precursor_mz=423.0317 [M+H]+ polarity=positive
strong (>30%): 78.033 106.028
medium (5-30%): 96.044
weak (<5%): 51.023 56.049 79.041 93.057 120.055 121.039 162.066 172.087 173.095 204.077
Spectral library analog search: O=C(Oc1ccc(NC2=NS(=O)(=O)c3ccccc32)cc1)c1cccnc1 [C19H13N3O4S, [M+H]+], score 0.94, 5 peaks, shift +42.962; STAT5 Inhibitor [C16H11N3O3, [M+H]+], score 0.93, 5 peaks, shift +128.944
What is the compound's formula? C16H15IN4O2
Ion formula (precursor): C16H16IN4O2+
Can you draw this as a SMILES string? c1cc(NC(=O)CC(C)=NNC(=O)c2cccnc2)ccc1I
Which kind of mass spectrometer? Orbitrap ID-X
Collision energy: NCE 60
